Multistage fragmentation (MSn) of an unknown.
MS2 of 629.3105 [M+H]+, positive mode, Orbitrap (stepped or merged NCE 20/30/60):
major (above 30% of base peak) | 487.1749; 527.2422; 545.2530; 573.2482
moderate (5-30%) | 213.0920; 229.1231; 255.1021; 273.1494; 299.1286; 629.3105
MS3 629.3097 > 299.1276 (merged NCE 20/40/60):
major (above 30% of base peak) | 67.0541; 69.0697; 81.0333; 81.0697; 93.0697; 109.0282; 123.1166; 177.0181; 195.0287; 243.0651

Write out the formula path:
C38H45O8+ -(C20H26O4)-> C18H19O4+
Formula: C38H44O8
Class: Benzopyrans
Smiles: C=C(C)C1CCC2(C)CC1c1c(O)c3c(c(CC=C(C)C)c1O2)OC12C(=CC4CC1C(C)(C)OC2(CC=C(C)C(=O)O)C4=O)C3=O
Name: Gambogellic Acid
